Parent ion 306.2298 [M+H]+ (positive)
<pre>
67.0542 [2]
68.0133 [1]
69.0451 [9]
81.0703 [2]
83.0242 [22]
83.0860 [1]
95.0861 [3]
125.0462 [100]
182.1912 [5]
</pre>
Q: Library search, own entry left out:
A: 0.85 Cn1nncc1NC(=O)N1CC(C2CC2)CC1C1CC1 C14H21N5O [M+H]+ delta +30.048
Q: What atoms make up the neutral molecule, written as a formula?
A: C16H27N5O
Q: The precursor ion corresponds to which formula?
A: C16H28N5O+
Q: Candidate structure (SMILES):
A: Cn1nncc1NC(=O)N1CCC(CC2CCCCC2)CC1
Q: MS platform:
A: Bruker timsTOF Pro 2
Q: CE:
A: 60 eV
Q: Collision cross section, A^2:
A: 189.5
